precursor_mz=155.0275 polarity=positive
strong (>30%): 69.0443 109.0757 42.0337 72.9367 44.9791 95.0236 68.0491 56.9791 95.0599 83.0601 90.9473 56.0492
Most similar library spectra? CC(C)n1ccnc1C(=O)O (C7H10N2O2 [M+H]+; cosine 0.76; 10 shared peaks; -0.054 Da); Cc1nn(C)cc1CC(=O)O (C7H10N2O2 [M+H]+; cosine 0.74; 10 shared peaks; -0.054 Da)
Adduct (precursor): [M+H-H2O]+
Monoisotopic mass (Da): 172.0306
Formula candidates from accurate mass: C4H2F2N6 (-0.7 ppm), C6H8N2O2S (+0.8 ppm), C4H10FO4P (+4.2 ppm); 4 CHNOPSFCl formulas within 5 ppm
Formula: C6H8N2O2S
MS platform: Orbitrap ID-X
CE: NCE 60
